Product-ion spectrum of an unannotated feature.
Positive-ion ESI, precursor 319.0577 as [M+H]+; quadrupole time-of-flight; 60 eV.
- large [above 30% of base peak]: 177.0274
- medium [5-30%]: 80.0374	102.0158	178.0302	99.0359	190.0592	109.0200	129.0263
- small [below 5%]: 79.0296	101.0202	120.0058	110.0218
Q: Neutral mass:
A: 318.0495
Q: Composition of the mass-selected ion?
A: C12H11ClF3N4O+
Q: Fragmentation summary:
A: 190.0592 C7H7F3N3+, 177.0274 C6H4F3N2O+, 80.0374 C4H4N2+
Q: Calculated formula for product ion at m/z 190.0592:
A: C7H7F3N3+
Q: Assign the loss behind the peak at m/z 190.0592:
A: C5H4ClNO
Q: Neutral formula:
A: C12H10ClF3N4O
Q: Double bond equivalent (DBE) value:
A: 8
Q: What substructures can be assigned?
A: amide; pyridine; pyrazole; trifluoromethyl; aryl chloride
Q: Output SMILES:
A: CN(C(=O)c1cc(C(F)(F)F)n(C)n1)c1ccc(Cl)cn1
